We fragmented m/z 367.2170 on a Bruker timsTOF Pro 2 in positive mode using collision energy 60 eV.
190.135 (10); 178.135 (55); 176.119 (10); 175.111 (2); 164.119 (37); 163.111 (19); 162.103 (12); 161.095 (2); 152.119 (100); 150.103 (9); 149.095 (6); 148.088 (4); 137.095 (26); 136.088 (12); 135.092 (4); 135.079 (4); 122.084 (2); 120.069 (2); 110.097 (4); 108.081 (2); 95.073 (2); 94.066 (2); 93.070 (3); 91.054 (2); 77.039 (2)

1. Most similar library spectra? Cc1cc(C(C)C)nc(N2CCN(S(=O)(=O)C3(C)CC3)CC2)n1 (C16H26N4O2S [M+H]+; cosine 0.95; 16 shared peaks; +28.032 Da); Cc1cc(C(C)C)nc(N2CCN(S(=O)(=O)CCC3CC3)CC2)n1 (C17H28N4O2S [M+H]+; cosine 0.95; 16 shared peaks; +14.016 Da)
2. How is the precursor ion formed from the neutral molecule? [M+H]+
3. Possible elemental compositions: C18H27F5N2 (+0.8 ppm), C18H30N4O2S (+2.1 ppm), C23H30N2S (-8.9 ppm); 38 CHNOPSFCl formulas within 10 ppm
4. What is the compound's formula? C18H30N4O2S
5. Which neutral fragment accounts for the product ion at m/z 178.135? C8H15NO2S
6. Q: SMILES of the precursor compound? c1(C)cc(C(C)C)nc(N2CCN(S(=O)(=O)CC3CCCC3)CC2)n1
